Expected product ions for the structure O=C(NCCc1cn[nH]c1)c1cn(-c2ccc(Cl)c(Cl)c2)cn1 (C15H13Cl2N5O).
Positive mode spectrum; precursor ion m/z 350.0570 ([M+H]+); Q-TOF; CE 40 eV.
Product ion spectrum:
[95.061:0.07] <C5H7N2+>;[171.972:0.02];[176.014:0.02];[183.972:0.06];[204.009:0.03];[210.983:0.02] <C9H5Cl2N2+>;[238.978:1.00] <C10H5Cl2N2O+>;[256.989:0.08]
